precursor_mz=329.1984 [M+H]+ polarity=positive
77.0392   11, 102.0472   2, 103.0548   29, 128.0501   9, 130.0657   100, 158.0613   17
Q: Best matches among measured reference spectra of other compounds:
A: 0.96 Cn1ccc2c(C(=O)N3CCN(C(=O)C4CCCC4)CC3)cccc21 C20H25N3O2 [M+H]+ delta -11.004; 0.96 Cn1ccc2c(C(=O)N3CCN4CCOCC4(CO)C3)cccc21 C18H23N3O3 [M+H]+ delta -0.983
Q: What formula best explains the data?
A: C18H24N4O2
Q: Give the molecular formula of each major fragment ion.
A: 158.0613 C10H8NO+; 130.0657 C9H8N+; 128.0501 C9H6N+; 77.0392 C6H5+
Q: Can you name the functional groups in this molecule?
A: amide, tertiary amine, benzene ring, indole
Q: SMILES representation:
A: CNC(=O)CN1CCCN(C(=O)c2cccc3c2ccn3C)CC1
Q: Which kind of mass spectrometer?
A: Bruker timsTOF Pro 2
Q: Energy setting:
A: 60 eV
